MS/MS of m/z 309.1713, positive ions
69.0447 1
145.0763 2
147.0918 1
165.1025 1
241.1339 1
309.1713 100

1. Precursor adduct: [M+H]+
2. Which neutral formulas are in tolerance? C10H22ClFN8 (+0.1 ppm), C18H20N4O (+1.0 ppm), C15H29FOS2 (-1.2 ppm), C15H21FN4O2 (-2.7 ppm); 12 CHNOPSFCl formulas within 5 ppm
3. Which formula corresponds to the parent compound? C18H20N4O
4. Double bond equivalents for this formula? 11
5. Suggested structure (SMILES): OC1CC(Cn2cccn2)CC1Nc1ccnc2ccccc12
6. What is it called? rac-(1R,2R)-4-[(1H-pyrazol-1-yl)methyl]-2-[(quinolin-4-yl)amino]cyclopentan-1-ol
7. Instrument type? Orbitrap ID-X
8. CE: NCE 20
